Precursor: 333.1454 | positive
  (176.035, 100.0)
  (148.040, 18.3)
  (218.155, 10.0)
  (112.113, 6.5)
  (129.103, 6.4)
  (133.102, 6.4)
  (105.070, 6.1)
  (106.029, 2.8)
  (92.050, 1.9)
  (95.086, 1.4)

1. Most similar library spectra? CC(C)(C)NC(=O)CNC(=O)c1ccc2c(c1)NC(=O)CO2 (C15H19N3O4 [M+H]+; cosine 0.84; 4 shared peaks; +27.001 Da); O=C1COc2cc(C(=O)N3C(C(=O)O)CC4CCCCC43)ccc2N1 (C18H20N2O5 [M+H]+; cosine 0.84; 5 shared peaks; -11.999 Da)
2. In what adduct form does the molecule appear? [M+H]+
3. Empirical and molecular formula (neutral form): C17H20N2O5
4. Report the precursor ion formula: C17H21N2O5+
5. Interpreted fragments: 218.155 C14H20NO+, 176.035 C9H6NO3+, 148.040 C8H6NO2+
6. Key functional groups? carboxylic acid, amide, lactam, benzene ring
7. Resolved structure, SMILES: CC1CCC(NC(=O)c2ccc3c(c2)NC(=O)CO3)(C(=O)O)CC1
8. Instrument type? Bruker timsTOF Pro 2
9. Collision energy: 40 eV
10. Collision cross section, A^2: 180.3
